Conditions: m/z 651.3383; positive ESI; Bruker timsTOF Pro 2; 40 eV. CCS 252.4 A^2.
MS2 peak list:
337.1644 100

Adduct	[2M+Na]+
Neutral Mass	314.1743
Formula	C17H22N4O2
